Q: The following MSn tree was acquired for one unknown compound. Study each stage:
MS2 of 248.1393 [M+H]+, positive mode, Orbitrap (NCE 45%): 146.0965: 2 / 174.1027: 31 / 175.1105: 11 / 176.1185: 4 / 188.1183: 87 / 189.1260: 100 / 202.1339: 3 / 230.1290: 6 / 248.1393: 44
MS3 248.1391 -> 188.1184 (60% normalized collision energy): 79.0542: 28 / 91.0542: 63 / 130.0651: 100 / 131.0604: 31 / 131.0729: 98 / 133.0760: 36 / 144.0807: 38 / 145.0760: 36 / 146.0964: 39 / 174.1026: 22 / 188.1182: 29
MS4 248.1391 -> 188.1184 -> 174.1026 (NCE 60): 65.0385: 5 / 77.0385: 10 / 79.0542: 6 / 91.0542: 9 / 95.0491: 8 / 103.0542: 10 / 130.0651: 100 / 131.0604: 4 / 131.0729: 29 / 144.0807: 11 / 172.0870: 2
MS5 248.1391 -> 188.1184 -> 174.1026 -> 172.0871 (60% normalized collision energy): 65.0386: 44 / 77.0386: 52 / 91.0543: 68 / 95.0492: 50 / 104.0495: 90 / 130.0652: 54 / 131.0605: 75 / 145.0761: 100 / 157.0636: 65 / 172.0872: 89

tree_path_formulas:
C13H18N3O2+ -(C2H4O2)-> C11H14N3+ -(CH2)-> C10H12N3+ -(H2)-> C10H10N3+
Formula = C13H17N3O2
Name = 3-{tetramethyl-1H-pyrazolo[3,4-b]pyridin-5-yl}propanoic acid
Smiles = Cc1nc2c(c(C)nn2C)c(C)c1CCC(=O)O
